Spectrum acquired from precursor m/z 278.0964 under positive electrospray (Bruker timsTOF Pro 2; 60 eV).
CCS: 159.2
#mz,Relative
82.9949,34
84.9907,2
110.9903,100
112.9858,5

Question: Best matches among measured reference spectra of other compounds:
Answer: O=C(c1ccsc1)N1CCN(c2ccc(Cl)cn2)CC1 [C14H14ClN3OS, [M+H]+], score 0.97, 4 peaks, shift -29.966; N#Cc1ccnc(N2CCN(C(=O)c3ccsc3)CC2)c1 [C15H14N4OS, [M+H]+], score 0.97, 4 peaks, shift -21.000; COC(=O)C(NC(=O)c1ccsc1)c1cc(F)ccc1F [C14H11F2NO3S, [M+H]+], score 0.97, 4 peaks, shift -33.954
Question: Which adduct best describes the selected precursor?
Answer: [M+H]+
Question: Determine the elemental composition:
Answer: C13H15N3O2S
Question: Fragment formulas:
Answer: 110.9903 C5H3OS+; 82.9949 C4H3S+
Question: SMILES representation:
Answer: CCc1nc(C2CCCN2C(=O)c2ccsc2)no1
